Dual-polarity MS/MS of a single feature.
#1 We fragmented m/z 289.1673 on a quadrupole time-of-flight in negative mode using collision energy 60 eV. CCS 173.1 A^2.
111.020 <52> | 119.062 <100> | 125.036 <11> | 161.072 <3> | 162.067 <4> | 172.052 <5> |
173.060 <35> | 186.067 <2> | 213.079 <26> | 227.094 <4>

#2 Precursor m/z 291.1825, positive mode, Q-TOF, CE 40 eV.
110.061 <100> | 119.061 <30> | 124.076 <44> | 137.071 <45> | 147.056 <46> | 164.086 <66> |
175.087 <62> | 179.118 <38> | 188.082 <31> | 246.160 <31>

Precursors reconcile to 290.1746 from 289.1673 as [M-H]-; 290.1752 from 291.1825 as [M+H]+.
{"formula": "C15H22N4O2", "fragments": "from the [M+H]+ precursor, 246.160 C14H20N3O+, 147.056 C8H7N2O+, 137.071 C7H9N2O+, 124.076 C7H10NO+, 110.061 C6H8NO+", "smiles": "CCC(NC(=O)c1cnc(C2CC2)nc1)(C(N)=O)C(C)C", "name": "2-[(2-cyclopropylpyrimidin-5-yl)formamido]-2-ethyl-3-methylbutanamide"}
